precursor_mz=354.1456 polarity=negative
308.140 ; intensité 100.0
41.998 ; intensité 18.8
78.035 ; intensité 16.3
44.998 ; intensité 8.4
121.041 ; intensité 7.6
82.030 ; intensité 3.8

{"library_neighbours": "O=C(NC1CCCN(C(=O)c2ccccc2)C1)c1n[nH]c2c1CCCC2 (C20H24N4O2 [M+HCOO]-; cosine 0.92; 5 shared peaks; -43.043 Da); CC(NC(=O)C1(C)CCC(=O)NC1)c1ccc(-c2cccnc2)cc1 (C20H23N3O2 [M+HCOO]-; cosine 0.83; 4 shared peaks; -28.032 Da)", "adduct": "[M+HCOO]-", "formula": "C18H19N3O2", "precursor_ion": "C19H20N3O4-", "fragments": "308.140 C18H18N3O2-; 121.041 C6H5N2O-; 82.030 C4H4NO-; 78.035 C5H4N-; 41.998 CNO-", "neutral_losses": "CH2O2 (formic acid from the adduct) to 308.140", "groups": "amide, lactam, benzene ring, pyridine", "smiles": "O=C(NCC1CC(=O)N(Cc2ccccc2)C1)c1cccnc1", "instrument": "Orbitrap ID-X, MSn scans merged into one pseudo-MS2", "collision_energy": "NCE 15/20/40/60 merged"}
